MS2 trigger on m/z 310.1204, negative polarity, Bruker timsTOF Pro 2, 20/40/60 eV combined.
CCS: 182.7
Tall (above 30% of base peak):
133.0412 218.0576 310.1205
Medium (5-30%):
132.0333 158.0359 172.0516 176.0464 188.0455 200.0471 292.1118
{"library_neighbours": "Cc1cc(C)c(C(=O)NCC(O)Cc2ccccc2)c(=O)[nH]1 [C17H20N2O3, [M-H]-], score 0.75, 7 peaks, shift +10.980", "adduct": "[M-H]-", "formula": "C17H17N3O3", "rdbe": "11", "groups": "amide; alcohol; benzene ring; imidazole", "name": "N-(2-hydroxy-3-phenylpropyl)-2-oxo-2,3-dihydro-1H-1,3-benzodiazole-5-carboxamide", "smiles": "O=C(NCC(O)Cc1ccccc1)c1ccc2[nH]c(=O)[nH]c2c1"}
